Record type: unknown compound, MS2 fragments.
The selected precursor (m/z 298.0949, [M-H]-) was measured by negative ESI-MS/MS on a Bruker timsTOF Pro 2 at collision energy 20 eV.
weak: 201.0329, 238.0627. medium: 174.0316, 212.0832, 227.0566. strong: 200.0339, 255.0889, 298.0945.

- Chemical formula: C14H13N5O3
- Give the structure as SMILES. O=C1CCC(c2noc(-c3cccc4[nH]c(=O)[nH]c34)n2)CN1
